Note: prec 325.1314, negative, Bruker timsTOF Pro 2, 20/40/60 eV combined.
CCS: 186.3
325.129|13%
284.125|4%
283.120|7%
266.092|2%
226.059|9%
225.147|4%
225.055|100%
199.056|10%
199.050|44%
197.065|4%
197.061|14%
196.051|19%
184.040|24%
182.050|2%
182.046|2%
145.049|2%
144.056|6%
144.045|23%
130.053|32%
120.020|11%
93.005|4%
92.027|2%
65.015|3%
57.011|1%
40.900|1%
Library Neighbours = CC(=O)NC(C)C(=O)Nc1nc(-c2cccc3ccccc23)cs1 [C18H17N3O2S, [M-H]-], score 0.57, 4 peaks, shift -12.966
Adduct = [M-H]-
Formula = C17H18N4O3
Groups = amide; benzene ring
Smiles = O=C(C)NC(C)(C)c1noc(Cc2coc(-c3ccccc3)n2)n1
